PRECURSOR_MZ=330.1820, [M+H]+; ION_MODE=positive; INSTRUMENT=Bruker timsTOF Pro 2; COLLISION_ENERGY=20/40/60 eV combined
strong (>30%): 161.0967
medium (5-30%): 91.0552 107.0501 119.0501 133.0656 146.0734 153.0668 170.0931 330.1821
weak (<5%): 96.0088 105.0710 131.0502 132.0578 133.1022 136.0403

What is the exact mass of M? 329.1739. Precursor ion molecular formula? C18H24N3O3+. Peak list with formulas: 170.0931 C7H12N3O2+, 161.0967 C11H13O+, 119.0501 C8H7O+, 107.0501 C7H7O+, 91.0552 C7H7+. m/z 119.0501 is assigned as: C8H7O+. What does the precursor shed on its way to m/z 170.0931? C11H12O. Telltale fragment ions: 91.0552 = benzyl/tropylium. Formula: C18H23N3O3. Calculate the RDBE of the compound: 9. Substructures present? amide; primary amine; benzene ring. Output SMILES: CC1(C)CC(NC(=O)c2conc2C(C)(C)N)c2ccccc2O1.
